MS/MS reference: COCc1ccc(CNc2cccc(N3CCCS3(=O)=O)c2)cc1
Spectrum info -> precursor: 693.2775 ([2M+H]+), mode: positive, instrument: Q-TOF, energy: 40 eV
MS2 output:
M/Z, relative abundance, annotation
135.0810, 1000, C9H11O+
251.1554, 469, C17H19N2+
223.1241, 220, C15H15N2+
105.0700, 86, C8H9+
234.1287, 23, C17H16N+
Ion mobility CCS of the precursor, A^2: 247.8
